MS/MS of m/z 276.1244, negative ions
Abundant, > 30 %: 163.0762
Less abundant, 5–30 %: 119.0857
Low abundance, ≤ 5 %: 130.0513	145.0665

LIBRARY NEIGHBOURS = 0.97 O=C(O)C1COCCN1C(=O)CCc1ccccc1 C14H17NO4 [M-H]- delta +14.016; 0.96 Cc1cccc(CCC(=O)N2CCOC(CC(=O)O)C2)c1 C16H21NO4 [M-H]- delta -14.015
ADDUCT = [M-H]-
FORMULA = C15H19NO4
SMILES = CC(Cc1ccccc1)C(=O)N1CCOCC1C(=O)O
INSTRUMENT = Bruker timsTOF Pro 2
COLLISION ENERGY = 40 eV
CCS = 233.3
